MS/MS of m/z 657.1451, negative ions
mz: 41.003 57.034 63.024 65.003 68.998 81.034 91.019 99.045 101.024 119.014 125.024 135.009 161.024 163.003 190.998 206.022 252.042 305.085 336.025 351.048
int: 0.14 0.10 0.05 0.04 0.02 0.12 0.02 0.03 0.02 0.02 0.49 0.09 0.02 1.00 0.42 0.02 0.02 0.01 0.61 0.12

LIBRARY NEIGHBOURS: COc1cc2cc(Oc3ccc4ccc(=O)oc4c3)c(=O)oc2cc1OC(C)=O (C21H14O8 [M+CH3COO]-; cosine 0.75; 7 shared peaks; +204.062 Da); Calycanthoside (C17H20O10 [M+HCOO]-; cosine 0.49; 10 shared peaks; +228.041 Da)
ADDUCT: [M-H]-
FORMULA: C31H30O16
PRECURSOR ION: C31H29O16-
FRAGMENTS: 135.009 C7H3O3-; 125.024 C6H5O3-; 81.034 C5H5O-; 57.034 C3H5O-; 41.003 C2HO-
NP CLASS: Shikimates and Phenylpropanoids; Coumarins
SMILES: c1(Oc2cc3cc(OC)c(OC4OC(COC(=O)CC(C)(O)CC(=O)O)C(O)C(O)C4O)cc3oc2=O)ccc2ccc(=O)oc2c1
NAME: HY-N8128
REPORTED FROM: Wikstroemia retusa, Wikstroemia canescens, Ruta corsica, Ruta chalepensis
INSTRUMENT: Orbitrap ID-X, MSn scans merged into one pseudo-MS2
COLLISION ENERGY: NCE 20/30/40/60 merged
